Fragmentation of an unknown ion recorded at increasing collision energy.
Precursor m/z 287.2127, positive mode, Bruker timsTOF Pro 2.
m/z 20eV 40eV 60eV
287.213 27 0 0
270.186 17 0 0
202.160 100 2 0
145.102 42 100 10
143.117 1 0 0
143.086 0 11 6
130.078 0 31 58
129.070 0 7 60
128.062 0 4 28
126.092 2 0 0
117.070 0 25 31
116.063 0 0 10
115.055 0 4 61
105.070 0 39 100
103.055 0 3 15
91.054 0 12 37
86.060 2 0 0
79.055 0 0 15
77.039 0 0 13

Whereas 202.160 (C14H20N+) is the most intense fragment under gentle conditions, 105.070 (C8H9+) prevails under harsh ones.
What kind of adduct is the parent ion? [M+H]+. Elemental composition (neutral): C18H26N2O. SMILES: c1ccc(C)c(C2CC(N(C(=O)C(C)CN)C3CC3)C2)c1.
